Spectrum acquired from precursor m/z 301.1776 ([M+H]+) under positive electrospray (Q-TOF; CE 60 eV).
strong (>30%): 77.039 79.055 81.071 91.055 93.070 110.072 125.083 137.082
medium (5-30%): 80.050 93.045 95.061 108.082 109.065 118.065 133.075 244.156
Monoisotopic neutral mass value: 300.1699
Annotate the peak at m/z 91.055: C7H7+
Loss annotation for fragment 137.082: C9H12N2O
What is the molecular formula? C15H20N6O
Translate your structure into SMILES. Cc1nnc(C23CCCC2CN(c2nnc(C)c(C)n2)C3)o1
